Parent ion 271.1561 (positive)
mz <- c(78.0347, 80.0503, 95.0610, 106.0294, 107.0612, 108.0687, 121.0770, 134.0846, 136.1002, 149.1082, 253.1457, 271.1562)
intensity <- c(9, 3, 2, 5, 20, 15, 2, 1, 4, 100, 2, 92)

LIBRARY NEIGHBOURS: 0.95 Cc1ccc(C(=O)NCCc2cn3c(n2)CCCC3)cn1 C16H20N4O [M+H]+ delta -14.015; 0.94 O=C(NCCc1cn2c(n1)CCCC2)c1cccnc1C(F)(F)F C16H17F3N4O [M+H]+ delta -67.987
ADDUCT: [M+H]+
NEUTRAL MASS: 270.1481
FORMULA: C15H18N4O
FRAGMENTS: 149.1082 C9H13N2+; 136.1002 C8H12N2+; 108.0687 C6H8N2+; 107.0612 C6H7N2+; 106.0294 C6H4NO+; 80.0503 C5H6N+; 78.0347 C5H4N+
NAME: N-(2-{5H,6H,7H,8H-imidazo[1,2-a]pyridin-2-yl}ethyl)pyridine-3-carboxamide
SMILES: C(CNC(=O)c1cccnc1)c1cn2c(n1)CCCC2
INSTRUMENT: Bruker timsTOF Pro 2
COLLISION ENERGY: stepped 20/40/60 eV
CCS: 167.4
